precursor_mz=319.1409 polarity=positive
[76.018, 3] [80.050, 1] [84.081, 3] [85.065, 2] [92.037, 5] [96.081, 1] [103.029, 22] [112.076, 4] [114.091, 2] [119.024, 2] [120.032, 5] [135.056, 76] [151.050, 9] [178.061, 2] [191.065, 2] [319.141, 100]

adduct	[M+H]+
formula	C15H18N4O4
fragments	151.050 C7H7N2O2+, 135.056 C7H7N2O+, 120.032 C6H4N2O+
smiles	COc1cc(-c2noc(CN3CCCCC(O)C3=O)n2)ccn1
instrument	Bruker timsTOF Pro 2
collision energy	stepped 20/40/60 eV
ccs	180.3
